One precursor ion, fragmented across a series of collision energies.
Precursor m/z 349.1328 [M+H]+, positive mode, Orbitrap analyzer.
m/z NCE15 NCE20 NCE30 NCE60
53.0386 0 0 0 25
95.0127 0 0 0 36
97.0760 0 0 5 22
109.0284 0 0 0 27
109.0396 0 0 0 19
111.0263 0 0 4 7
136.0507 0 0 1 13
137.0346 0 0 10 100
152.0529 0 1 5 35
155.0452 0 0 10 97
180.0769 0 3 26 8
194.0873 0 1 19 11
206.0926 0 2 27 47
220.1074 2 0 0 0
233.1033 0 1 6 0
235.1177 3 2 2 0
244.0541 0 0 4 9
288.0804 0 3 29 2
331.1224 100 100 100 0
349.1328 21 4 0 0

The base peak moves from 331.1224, C16H19N4O2S+, at the lowest energy to 137.0346, C6H5N2O2+, at the highest.
Q: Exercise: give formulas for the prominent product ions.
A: 331.1224 C16H19N4O2S+; 288.0804 C14H14N3O2S+; 206.0926 C10H12N3O2+; 194.0873 C10H14N2S+; 180.0769 C8H10N3O2+; 152.0529 C8H10NS+; 137.0346 C6H5N2O2+; 136.0507 C6H6N3O+
Q: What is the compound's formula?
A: C16H20N4O3S
Q: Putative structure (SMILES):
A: C(O)(CN1CCN(C(=O)c2ccc(=O)n(C)n2)CC1)c1cccs1
